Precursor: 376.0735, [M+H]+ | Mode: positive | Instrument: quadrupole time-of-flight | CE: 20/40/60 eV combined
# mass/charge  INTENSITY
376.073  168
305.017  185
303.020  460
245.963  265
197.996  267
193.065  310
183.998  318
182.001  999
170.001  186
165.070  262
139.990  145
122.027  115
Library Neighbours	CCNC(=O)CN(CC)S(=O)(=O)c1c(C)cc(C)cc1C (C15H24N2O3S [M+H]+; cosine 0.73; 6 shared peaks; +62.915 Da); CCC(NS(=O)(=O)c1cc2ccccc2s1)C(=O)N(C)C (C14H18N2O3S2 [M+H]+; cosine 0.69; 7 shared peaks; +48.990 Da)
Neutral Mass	375.0656
Candidate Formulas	C14H18ClN3O5S (+1.7 ppm), C20H10FN3O4 (+1.8 ppm), C18H7F2N7O (-4.8 ppm); 153 CHNOPSFCl formulas within 10 ppm
Formula	C14H18ClN3O5S
Fragments	303.020 C11H12ClN2O4S+, 245.963 C8H5ClNO4S+, 182.001 C8H5ClNO2+, 170.001 C7H5ClNO2+, 139.990 C6H3ClNO+, 122.027 C3H8NO2S+
Smiles	CCNC(=O)CN(CC)S(=O)(=O)c1cc2c(cc1Cl)NC(=O)CO2
